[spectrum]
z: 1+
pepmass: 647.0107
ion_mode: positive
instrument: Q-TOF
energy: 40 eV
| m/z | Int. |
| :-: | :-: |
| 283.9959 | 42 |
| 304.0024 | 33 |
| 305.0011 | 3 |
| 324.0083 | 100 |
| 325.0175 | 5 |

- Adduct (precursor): [2M+H]+
- Exact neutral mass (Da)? 323.0010
- Best-fit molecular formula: C10H8F3N3O2S2
- Substructures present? sulfonamide; benzene ring; trifluoromethyl
- Proposed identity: N-(5-methyl-1,3,4-thiadiazol-2-yl)-2-(trifluoromethyl)benzene-1-sulfonamide
- Please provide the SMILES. Cc1nnc(NS(=O)(=O)c2ccccc2C(F)(F)F)s1
